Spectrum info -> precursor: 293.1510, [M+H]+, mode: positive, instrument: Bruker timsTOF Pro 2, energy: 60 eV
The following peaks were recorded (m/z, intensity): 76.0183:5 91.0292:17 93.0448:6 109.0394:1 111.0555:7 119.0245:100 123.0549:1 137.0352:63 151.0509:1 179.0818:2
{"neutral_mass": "292.1423", "formula": "C15H20N2O4", "rdbe": "7", "groups": "amide, alcohol, pyridine", "smiles": "O=C(Nc1ccc(OC2CCCC2)nc1)C1(O)CCOC1", "name": "N-[6-(cyclopentyloxy)pyridin-3-yl]-3-hydroxyoxolane-3-carboxamide"}
